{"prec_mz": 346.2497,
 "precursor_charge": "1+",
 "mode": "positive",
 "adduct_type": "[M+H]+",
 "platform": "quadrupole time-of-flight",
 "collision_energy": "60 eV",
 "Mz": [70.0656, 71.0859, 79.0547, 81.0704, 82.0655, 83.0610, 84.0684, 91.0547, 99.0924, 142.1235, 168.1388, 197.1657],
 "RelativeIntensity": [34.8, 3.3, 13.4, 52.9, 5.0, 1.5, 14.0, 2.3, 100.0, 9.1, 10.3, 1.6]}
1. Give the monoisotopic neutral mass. 345.2416
2. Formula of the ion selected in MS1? C20H32N3O2+
3. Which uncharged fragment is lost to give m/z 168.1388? C10H14N2O
4. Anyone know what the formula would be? C20H31N3O2
5. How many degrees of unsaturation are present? 7
6. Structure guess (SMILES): Cc1ccccc1NC(=O)CCN1CCN(C(=O)CCC(C)C)CC1
